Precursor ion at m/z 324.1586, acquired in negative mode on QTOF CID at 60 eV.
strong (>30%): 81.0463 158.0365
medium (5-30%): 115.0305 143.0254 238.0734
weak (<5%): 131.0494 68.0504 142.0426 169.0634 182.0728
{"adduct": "[M-H]-", "formula": "C16H19N7O", "name": "1-ethyl-N-[3-(1-ethyl-1H-1,2,3,4-tetrazol-5-yl)phenyl]-3-methyl-1H-pyrazole-5-carboxamide", "smiles": "CCn1nc(C)cc1C(=O)Nc1cccc(-c2nnnn2CC)c1"}
